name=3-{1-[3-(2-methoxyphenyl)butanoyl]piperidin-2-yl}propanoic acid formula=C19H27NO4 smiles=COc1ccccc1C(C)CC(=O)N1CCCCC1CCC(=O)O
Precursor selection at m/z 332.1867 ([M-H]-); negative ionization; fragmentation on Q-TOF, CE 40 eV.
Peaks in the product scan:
110.0982 (rel. 7) "C7H12N-"
138.0927 (rel. 13) "C8H12NO-"
156.1034 (rel. 100) "C8H14NO2-"
CCS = 182.0
